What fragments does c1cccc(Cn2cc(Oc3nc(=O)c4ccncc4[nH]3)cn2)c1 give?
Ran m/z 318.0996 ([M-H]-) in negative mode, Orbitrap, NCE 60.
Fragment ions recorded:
m/z              интенсивность    отнесение
--------------------------------------------------
41.998           86               CNO-
65.014           8                C3HN2-
108.020          100
116.025          9                C6H2N3-
117.033          26               C6H3N3-
119.025          42
133.028          13               C6H3N3O-
145.028          16               C7H3N3O-
146.036          13               C7H4N3O-
157.028          10
162.030          24               C7H4N3O2-
167.036          8
184.039          30
200.033          9
227.044          7                C10H5N5O2-
